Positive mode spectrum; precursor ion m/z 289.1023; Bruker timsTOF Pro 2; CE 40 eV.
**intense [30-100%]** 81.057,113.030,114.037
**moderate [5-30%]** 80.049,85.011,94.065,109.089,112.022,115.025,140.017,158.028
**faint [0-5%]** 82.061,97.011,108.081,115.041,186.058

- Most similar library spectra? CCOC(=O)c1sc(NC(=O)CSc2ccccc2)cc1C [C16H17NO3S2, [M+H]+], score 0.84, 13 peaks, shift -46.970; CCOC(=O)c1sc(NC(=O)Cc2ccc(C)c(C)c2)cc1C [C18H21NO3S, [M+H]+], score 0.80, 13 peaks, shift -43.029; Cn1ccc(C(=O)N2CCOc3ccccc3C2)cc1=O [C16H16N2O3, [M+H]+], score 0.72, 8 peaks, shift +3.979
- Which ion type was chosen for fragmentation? [M+H]+
- Which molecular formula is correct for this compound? C12H17FN2O3S
- Annotate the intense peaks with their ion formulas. 140.017 C6H6NOS+, 114.037 C5H8NS+, 113.030 C5H7NS+
- RDBE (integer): 5
- SMILES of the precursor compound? CCOC(=O)c1sc(NC(=O)NCCCF)cc1C
